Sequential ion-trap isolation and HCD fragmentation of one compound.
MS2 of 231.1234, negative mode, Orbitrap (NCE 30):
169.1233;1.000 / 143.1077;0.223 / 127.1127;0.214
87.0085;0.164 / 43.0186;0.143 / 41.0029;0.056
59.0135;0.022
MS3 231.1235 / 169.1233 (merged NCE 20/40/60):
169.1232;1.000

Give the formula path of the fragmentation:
C11H19O5-, minus CH2O3 gives C10H17O2-
- The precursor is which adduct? [M-H]-
- Based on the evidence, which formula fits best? C11H20O5
- Identify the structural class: Organic acids and derivatives > Hydroxy acids and derivatives > Medium-chain hydroxy acids and derivatives
- Putative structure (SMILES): CCCCCCC(C(=O)O)C(O)CC(=O)O
